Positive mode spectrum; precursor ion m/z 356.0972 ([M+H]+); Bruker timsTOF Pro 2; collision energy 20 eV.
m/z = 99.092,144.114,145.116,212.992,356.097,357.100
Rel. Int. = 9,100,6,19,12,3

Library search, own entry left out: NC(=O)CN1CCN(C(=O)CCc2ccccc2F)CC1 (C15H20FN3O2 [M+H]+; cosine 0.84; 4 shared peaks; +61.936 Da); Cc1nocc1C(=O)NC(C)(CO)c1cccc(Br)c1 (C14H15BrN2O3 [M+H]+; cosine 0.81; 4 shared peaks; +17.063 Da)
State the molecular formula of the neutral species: C15H22BrN3O2
Fragment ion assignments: 212.992 C9H10BrO+; 144.114 C6H14N3O+; 99.092 C5H11N2+
Connectivity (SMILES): CC(CO)(c1ccc(Br)cc1)N1CCN(CC(N)=O)CC1
